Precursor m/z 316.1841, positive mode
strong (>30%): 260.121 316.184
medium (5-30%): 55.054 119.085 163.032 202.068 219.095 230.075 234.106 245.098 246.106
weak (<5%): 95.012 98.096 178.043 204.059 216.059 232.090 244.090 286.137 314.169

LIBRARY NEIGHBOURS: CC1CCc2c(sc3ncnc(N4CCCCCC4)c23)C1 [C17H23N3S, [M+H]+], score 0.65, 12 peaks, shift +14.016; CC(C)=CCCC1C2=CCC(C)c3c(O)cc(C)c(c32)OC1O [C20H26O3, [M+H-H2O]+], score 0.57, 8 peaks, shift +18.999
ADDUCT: [M+H]+
FORMULA: C18H25N3S
FRAGMENTS: 260.121 C14H18N3S+; 246.106 C13H16N3S+; 245.098 C13H15N3S+; 234.106 C12H16N3S+; 230.075 C12H12N3S+
SMILES: c12sc3ncnc(N4CCC(C)CC4)c3c1CCC(CC)C2
INSTRUMENT: Orbitrap ID-X
COLLISION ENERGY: NCE 60%
